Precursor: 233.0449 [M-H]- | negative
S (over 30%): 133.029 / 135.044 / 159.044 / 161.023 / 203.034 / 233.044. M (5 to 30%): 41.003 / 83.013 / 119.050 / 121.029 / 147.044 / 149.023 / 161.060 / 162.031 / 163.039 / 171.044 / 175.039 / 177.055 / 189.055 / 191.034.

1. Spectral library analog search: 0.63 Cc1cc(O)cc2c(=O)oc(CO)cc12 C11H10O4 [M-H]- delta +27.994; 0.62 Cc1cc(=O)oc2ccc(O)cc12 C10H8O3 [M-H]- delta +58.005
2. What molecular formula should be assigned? C12H10O5
3. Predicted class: Coumarins and derivatives / Hydroxycoumarins
4. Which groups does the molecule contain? ketone, phenol, alcohol, benzene ring
5. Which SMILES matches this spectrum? CC(=O)c1cc2c(CO)cc(O)cc2oc1=O
6. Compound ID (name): Armillarisin A
7. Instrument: Orbitrap ID-X
8. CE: NCE 45%
